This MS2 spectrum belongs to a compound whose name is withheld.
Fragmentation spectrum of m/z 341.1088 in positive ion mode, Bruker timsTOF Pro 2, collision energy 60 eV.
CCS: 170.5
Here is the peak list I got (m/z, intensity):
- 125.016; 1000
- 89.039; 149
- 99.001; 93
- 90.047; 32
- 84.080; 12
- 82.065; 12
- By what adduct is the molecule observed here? [M+H]+
- Deduce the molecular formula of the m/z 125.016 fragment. C7H6Cl+
- Going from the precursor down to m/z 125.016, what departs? C9H16N2O2S
- MolecularFormula: C16H21ClN2O2S
- Functional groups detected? amide, thioether, benzene ring, pyrrolidine, aryl chloride
- Please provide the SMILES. CC(=O)N1CCC(CNC(=O)CSCc2ccc(Cl)cc2)C1
